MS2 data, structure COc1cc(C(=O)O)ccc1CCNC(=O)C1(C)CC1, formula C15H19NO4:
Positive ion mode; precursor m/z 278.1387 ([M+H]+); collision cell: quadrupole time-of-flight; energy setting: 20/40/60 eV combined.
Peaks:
77.039	345 (C6H5+)
79.055	211 (C6H7+)
83.050	1000 (C5H7O+)
91.055	129 (C7H7+)
103.055	414 (C8H7+)
105.071	330 (C8H9+)
131.050	92 (C9H7O+)
133.066	90 (C9H9O+)
135.081	80 (C9H11O+)
149.061	897 (C9H9O2+)
161.061	359 (C10H9O2+)
164.047	81
178.087	774 (C10H12NO2+)
179.073	597 (C13H9N+)
260.129	174 (C15H18NO3+)
278.140	561 (C15H20NO4+)
Collision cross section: 165.8
